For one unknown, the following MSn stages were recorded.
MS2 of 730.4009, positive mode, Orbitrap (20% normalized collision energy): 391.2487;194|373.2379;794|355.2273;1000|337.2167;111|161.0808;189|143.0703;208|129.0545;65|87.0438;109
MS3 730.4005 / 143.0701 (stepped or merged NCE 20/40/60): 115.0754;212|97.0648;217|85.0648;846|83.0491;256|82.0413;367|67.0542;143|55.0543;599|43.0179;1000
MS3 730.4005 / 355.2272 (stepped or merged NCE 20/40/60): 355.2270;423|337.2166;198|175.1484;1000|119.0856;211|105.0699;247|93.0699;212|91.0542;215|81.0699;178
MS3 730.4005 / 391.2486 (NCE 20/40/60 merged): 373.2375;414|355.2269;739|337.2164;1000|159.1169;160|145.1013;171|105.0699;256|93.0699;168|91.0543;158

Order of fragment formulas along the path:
C36H60NO14+, minus C29H49NO11 gives C7H11O3+
C36H60NO14+, minus C13H29NO11 gives C23H31O3+
C36H60NO14+, minus C13H25NO9 gives C23H35O5+
- So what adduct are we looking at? [M+NH4]+
- Composition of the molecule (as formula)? C36H56O14
- Structural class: Steroid lactones
- State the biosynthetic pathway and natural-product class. Terpenoids; Steroids; Cardenolides
- Putative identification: Acobioside a
- Enter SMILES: COC1C(O)C(OC2CC(O)C3(C)C(CCC4C3CCC3(C)C(C5=CC(=O)OC5)CCC43O)C2)OC(C)C1OC1OC(CO)C(O)C(O)C1O
